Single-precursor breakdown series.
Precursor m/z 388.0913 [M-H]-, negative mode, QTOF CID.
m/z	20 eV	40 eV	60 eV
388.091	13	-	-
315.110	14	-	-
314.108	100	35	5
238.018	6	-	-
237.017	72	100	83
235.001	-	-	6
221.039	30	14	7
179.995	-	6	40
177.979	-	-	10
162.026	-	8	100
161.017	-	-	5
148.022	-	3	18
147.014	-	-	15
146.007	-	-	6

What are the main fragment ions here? 237.017 C10H9N2OS2-, 162.026 C8H6N2S-. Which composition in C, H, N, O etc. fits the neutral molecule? C17H19N5O2S2. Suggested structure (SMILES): Cc1cc(NC(=O)CSc2nc3sc4c(c3c(=O)n2C)CCC4)n(C)n1.
